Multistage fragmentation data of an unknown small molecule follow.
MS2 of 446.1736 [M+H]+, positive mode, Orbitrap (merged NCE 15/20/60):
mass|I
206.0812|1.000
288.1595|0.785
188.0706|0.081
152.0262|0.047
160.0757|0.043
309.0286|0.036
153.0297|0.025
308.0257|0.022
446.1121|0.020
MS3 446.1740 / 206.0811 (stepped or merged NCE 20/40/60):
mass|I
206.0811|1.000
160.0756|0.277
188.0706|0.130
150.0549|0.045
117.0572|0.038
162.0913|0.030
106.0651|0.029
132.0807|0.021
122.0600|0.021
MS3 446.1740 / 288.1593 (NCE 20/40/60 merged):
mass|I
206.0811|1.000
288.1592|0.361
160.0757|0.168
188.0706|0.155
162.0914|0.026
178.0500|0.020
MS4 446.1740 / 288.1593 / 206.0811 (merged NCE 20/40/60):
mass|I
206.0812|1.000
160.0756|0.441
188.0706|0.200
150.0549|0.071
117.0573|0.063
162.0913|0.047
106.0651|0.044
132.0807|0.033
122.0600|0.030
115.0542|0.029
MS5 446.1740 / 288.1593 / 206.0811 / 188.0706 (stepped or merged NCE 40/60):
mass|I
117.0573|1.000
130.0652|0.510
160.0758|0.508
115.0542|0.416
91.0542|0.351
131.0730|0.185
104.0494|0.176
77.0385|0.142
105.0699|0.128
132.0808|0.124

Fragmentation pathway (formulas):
C24H29ClNO5+, minus C13H17ClO2 gives C11H12NO3+
C24H29ClNO5+, minus C7H7ClO2 gives C17H22NO3+, minus C6H10 gives C11H12NO3+, minus H2O gives C11H10NO2+
1. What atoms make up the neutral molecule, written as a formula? C24H28ClNO5
2. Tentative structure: COc1cc(C2C(C(=O)OC3CCCCC3)=C(C)NC3=C2C(=O)CCC3)cc(Cl)c1O
3. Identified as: cyclohexyl 4-(3-chloro-4-hydroxy-5-methoxyphenyl)-2-methyl-5-oxo-1,4,5,6,7,8-hexahydroquinoline-3-carboxylate
